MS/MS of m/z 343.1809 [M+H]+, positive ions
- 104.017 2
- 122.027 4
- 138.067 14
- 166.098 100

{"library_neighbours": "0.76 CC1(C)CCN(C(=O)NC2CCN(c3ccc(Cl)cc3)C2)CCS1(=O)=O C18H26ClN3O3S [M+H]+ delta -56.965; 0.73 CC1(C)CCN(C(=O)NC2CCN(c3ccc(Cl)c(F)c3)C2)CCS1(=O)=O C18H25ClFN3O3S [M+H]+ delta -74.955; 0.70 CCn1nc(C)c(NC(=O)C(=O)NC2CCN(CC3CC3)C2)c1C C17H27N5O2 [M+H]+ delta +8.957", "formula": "C15H26N4O3S", "precursor_ion": "C15H27N4O3S+", "smiles": "CCn1nc(C)c(NC(=O)N2CCC(C)(C)S(=O)(=O)CC2)c1C", "instrument": "Bruker timsTOF Pro 2", "collision_energy": "40 eV", "ccs": "182.8"}
